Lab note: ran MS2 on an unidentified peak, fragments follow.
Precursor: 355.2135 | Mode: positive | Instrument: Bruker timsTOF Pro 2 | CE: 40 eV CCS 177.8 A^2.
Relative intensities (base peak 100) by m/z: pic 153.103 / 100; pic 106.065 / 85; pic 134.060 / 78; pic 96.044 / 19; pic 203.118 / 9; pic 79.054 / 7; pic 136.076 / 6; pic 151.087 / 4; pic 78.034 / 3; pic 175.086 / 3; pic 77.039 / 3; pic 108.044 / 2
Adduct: [M+H]+
Formula: C20H26N4O2
Name: [(4-{[1-(2-cyclopropyl-1H-pyrrole-3-carbonyl)pyrrolidin-3-yl]oxy}pyridin-2-yl)methyl]dimethylamine
Smiles: C1CC(Oc2ccnc(CN(C)C)c2)CN1C(=O)c1cc[nH]c1C1CC1
